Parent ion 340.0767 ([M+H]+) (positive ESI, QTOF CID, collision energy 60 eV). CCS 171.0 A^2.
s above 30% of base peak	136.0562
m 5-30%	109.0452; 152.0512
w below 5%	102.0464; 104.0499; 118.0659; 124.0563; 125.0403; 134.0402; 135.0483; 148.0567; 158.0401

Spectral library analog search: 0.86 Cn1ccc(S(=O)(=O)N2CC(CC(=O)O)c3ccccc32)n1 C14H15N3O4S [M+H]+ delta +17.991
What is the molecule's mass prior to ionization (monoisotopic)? 339.0689
Possible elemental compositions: C14H14FN3O4S (+1.5 ppm), C12H16F2NO6P (+3.2 ppm), C10H18F4NO3PS (+3.9 ppm), C13H17Cl2F2N3O (-6.6 ppm); 93 CHNOPSFCl formulas within 10 ppm
Give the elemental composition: C14H14FN3O4S
What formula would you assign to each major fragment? 136.0562 C8H7FN+, 134.0402 C8H5FN+, 109.0452 C7H6F+
Q: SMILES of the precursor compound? CCOC(=O)c1cn[nH]c1S(=O)(=O)N1CCc2c(F)cccc21
